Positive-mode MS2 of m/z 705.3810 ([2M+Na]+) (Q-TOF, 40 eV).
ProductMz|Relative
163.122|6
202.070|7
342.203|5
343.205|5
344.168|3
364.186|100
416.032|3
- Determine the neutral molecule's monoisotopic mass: 341.1964
- Fragment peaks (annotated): 364.186 C17H23N7NaO+; 202.070 C7H9N5NaO+; 163.122 C10H15N2+
- Formula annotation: C17H23N7O
- Report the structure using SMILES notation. n1c(C(=O)N2CC(C)(C)C2c2nccn2C2CC2)nn2c1NCCC2
